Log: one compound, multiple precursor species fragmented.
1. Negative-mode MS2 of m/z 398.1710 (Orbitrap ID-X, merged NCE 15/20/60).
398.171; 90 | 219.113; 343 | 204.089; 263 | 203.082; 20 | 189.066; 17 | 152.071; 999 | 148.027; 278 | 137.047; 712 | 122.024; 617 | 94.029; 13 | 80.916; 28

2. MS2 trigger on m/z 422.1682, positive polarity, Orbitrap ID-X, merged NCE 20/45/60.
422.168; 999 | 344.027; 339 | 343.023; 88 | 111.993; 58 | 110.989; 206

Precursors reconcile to 399.1783 from 398.1710 as [M-H]-, 399.1790 from 422.1682 as [M+Na]+.
Determine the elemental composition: C21H25N3O5. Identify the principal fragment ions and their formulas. from the [M+Na]+ precursor, 111.993 C6HNaO+. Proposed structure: c1c(NC(=O)Nc2cccc(OC)c2OC)ccc2c1N(C)C(=O)C(C)(C)CO2.
